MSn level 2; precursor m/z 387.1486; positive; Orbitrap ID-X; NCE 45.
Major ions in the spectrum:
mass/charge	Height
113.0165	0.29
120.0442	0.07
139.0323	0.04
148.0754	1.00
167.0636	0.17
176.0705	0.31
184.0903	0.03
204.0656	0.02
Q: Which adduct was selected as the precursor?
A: [M+H]+
Q: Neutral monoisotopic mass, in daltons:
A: 386.1413
Q: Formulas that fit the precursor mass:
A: C19H22N4O3S (+0.2 ppm), C17H24FN2O5P (+1.6 ppm), C15H25ClF2N2O5 (-1.8 ppm), C14H17F3N8O2 (-3.5 ppm), C16H29ClF2N2S2 (-4.0 ppm); 57 CHNOPSFCl formulas within 5 ppm
Q: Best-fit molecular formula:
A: C19H22N4O3S
Q: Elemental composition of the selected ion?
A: C19H23N4O3S+
Q: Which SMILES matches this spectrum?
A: CC1Oc2ccccc2N(CC(=O)NC2CCN(c3nccs3)CC2)C1=O
